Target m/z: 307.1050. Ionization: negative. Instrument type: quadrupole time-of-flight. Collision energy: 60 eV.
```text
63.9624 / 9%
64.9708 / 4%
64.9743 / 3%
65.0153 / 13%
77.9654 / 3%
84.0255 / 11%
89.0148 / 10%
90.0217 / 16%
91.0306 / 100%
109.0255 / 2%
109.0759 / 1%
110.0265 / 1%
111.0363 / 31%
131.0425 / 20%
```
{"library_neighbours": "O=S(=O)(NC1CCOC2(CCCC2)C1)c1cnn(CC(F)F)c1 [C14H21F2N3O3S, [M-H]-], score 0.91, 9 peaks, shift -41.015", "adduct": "[M-H]-", "formula": "C11H18F2N4O2S", "fragments": "131.0425 C5H5F2N2-, 111.0363 C5H4FN2-, 91.0306 C5H3N2-", "groups": "secondary amine; sulfonamide; pyrrolidine; pyrazole", "smiles": "O=S(=O)(NCCC1CCNC1)c1cnn(CC(F)F)c1"}
